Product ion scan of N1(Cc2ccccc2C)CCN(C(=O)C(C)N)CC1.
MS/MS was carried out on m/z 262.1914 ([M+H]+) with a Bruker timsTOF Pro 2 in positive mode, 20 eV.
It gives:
<peak_list>
  <Peak mz="262.191" intensity="565" ann="C15H24N3O+"/>
  <Peak mz="191.154" intensity="703" ann="C12H19N2+"/>
  <Peak mz="148.112" intensity="459" ann="C10H14N+"/>
  <Peak mz="105.070" intensity="1000" ann="C8H9+"/>
  <Peak mz="87.092" intensity="46" ann="C4H11N2+"/>
  <Peak mz="85.076" intensity="29" ann="C4H9N2+"/>
</peak_list>
CCS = 163.6
